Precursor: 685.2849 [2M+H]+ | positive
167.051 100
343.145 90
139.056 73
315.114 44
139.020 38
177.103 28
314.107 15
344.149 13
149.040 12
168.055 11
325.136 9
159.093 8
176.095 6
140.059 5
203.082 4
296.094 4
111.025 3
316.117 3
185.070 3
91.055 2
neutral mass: 342.1380
formula: C19H19FN2O3
precursor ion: C38H39F2N4O6+
fragments: 315.114 C17H16FN2O3+, 176.095 C10H12N2O+, 167.051 C9H8FO2+, 149.040 C9H6FO+
rdbe: 11
smiles: CCOc1c(F)cccc1C(=O)Nc1ccc2c(c1)CCCC(=O)N2
instrument: Bruker timsTOF Pro 2
collision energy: 60 eV
ccs: 271.9
